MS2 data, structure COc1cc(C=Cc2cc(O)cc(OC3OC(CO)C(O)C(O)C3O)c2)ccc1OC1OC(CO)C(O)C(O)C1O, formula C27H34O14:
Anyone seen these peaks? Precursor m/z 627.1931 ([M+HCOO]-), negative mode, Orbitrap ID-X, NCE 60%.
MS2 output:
m/z 180.057   0.03; 197.060   0.07; 224.047   0.10; 240.042   0.02; 241.050   0.81 [C14H9O4-]; 242.058   0.47 [C14H10O4-]; 255.065   0.06 [C15H11O4-]; 256.073   0.03 [C15H12O4-]; 257.081   1.00 [C15H13O4-]
